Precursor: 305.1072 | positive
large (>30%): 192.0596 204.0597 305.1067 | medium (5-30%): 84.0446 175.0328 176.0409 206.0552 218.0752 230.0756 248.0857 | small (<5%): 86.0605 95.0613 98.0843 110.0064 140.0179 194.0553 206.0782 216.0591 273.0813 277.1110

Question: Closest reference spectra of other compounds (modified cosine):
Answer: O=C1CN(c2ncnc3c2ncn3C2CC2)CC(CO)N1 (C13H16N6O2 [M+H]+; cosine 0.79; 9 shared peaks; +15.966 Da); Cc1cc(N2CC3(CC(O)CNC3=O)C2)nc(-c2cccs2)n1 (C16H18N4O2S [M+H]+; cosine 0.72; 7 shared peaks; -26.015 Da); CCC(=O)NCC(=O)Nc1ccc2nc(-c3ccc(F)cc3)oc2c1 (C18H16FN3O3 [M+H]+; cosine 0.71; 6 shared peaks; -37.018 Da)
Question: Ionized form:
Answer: [M+H]+
Question: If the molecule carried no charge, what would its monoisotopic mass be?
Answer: 304.0994
Question: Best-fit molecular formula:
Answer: C14H16N4O2S
Question: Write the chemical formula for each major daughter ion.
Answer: 204.0597 C10H10N3S+, 192.0596 C9H10N3S+, 176.0409 C9H8N2S+
Question: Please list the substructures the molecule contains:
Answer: lactam; alcohol; piperazine; thiophene; pyrimidine
Question: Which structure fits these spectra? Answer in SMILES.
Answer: Cc1cc(N2CC(=O)NC(CO)C2)nc(-c2cccs2)n1
Question: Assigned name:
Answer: (6S)-6-(hydroxymethyl)-4-[6-methyl-2-(thiophen-2-yl)pyrimidin-4-yl]piperazin-2-one
Question: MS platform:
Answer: Bruker timsTOF Pro 2
Question: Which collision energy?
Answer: 40 eV
Question: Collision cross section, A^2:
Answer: 171.9
